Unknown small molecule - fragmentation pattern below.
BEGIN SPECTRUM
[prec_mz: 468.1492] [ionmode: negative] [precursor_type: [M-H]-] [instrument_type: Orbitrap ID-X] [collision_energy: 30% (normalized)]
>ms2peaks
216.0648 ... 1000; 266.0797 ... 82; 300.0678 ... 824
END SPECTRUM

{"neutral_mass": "469.1559", "precursor_ion": "C25H26NO6S-", "formula": "C25H27NO6S", "rdbe": "13", "class": "Quinolines and derivatives / Phenylquinolines", "groups": "ester; ketone; methoxy; benzene ring; thiophene", "smiles": "COC(=O)C1=C(C)NC2=C(C(=O)CC(c3cccs3)C2)C1c1ccc(OC)c(OC)c1OC"}
